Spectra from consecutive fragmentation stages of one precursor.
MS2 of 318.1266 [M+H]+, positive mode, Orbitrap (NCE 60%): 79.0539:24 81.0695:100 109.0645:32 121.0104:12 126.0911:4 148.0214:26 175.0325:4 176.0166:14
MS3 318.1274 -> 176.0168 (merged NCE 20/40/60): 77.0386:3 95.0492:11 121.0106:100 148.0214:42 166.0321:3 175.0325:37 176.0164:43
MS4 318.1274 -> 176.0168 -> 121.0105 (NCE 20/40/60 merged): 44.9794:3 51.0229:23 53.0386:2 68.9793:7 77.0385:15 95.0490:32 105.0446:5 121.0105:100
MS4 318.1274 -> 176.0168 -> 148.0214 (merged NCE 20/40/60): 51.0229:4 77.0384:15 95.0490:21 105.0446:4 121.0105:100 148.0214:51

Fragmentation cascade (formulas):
C16H20N3O2S+ -(C7H14N2O)-> C9H6NOS+ -(C2HNO)-> C7H5S+
C16H20N3O2S+ -(C7H14N2O)-> C9H6NOS+ -(CO)-> C8H6NS+
1. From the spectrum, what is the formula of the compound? C16H19N3O2S
2. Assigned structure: NC(=O)C1CCCCC1NC(=O)Cc1nsc2ccccc12
